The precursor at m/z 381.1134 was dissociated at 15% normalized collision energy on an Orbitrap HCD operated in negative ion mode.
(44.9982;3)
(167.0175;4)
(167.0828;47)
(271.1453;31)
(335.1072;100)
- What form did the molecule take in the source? [M+HCOO]-
- What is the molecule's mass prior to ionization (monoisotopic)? 336.1144
- State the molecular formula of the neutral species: C16H20N2O4S
- Write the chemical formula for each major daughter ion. 335.1072 C16H19N2O4S-; 271.1453 C16H19N2O2-; 167.0828 C8H11N2O2-; 167.0175 C8H7O2S-
- Report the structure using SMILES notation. CNC(=O)C1(NC(=O)C2Cc3ccccc3S2(=O)=O)CCCC1
